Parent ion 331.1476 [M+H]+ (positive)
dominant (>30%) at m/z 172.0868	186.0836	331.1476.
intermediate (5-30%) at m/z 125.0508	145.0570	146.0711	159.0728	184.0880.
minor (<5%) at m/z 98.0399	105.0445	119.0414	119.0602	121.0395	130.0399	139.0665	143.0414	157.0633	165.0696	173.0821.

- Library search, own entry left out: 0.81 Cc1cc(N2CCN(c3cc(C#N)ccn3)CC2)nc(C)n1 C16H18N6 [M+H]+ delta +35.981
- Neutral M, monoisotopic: 330.1405
- Possible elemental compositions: C16H16F2N6 (-0.4 ppm), C11H22N8S2 (-1.7 ppm), C15H26ClF3S (+2.2 ppm), C13H22F4N2OS (+4.3 ppm), C15H20F6O (-4.6 ppm); 28 CHNOPSFCl formulas within 5 ppm
- Give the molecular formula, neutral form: C16H16F2N6
- Common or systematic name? 2-{4-[6-(difluoromethyl)-2-methylpyrimidin-4-yl]piperazin-1-yl}pyridine-3-carbonitrile
- Proposed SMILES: c1ccc(C#N)c(N2CCN(c3cc(C(F)F)nc(C)n3)CC2)n1
- Which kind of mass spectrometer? Orbitrap ID-X
- CE: NCE 20/45/60 merged
